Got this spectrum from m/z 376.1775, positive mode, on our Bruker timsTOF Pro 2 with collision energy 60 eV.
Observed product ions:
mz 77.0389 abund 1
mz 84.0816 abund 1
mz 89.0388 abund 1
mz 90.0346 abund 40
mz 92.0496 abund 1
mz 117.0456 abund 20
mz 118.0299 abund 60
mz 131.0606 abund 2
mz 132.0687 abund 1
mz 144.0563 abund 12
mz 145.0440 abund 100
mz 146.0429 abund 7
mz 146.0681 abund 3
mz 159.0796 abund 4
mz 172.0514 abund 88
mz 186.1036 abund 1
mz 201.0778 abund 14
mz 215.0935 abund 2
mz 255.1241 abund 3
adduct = [M+H]+
formula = C21H21N5O2
smiles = O=C(Nc1ccccc1)C1CCCN(C(=O)c2ccc(-n3cncn3)cc2)C1
name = N-phenyl-1-[4-(1H-1,2,4-triazol-1-yl)benzoyl]piperidine-3-carboxamide
